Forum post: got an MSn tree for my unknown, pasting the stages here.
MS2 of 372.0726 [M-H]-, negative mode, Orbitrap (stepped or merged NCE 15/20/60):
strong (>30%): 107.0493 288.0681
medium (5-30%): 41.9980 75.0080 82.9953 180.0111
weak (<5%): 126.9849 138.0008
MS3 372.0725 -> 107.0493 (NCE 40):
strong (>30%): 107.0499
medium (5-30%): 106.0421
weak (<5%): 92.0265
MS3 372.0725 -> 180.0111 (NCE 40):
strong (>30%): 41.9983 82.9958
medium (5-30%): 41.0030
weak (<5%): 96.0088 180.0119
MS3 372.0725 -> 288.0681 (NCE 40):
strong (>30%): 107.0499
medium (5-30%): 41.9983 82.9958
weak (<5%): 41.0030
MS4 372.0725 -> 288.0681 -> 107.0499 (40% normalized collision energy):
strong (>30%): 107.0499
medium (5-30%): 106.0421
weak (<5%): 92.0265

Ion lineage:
C19H18NO3S2- -(C12H11NO2S2)-> C7H7O-
C19H18NO3S2- -(C11H12OS)-> C8H6NO2S-
{"formula": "C19H19NO3S2", "smiles": "Cc1ccccc1OCC(=O)NCC(O)(c1cccs1)c1cccs1"}
